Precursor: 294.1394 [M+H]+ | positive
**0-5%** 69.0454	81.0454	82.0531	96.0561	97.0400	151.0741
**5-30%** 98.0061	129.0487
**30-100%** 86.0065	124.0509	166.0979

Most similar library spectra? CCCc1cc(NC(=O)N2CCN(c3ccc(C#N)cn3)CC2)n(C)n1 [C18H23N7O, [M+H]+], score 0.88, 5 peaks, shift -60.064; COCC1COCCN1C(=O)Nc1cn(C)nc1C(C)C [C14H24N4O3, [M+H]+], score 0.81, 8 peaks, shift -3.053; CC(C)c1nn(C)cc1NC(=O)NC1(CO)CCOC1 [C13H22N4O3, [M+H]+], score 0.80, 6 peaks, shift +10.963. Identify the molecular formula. C13H19N5OS. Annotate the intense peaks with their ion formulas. 166.0979 C8H12N3O+, 129.0487 C5H9N2S+, 124.0509 C5H6N3O+, 98.0061 C4H4NS+, 96.0561 C4H6N3+, 86.0065 C3H4NS+, 81.0454 C4H5N2+. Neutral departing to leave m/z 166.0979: C5H8N2S. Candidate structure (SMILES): CC(C)c1nn(C)cc1NC(=O)N(C)Cc1nccs1. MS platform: Bruker timsTOF Pro 2. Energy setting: 40 eV. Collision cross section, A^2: 168.9.
